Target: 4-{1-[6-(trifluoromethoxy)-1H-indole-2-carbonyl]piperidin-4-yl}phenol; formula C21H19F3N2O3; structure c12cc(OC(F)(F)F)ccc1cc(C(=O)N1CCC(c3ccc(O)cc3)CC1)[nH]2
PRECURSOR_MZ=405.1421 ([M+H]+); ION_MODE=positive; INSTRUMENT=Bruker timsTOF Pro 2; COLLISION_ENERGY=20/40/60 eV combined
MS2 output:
[105.0708] 4, [107.0501] 37, [119.0500] 4, [133.0655] 9, [146.0733] 5, [147.0810] 5, [161.0966] 18, [162.0949] 5, [173.0218] 18, [176.0714] 20, [176.1080] 5, [178.1235] 28, [200.0325] 8, [204.1026] 36, [228.0276] 36, [405.1427] 100
